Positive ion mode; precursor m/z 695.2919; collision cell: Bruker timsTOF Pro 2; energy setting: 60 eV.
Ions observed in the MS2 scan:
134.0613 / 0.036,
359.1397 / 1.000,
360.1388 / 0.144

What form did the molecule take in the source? [2M+Na]+. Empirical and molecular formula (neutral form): C17H24N2O3S. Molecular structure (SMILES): CNS(=O)(=O)CC(=O)N1CCCC1C1CCCc2ccccc21. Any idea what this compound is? N-methyl-2-oxo-2-[2-(1,2,3,4-tetrahydronaphthalen-1-yl)pyrrolidin-1-yl]ethane-1-sulfonamide.
